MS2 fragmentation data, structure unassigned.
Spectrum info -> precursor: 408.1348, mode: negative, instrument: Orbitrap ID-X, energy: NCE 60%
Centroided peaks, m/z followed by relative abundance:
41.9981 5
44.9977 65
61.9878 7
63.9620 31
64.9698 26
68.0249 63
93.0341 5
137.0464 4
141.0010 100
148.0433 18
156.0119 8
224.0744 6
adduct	[M+HCOO]-
formula	C16H21N5O3S
smiles	O=C(NCCn1cncn1)c1ccccc1S(=O)(=O)N1CCCCC1
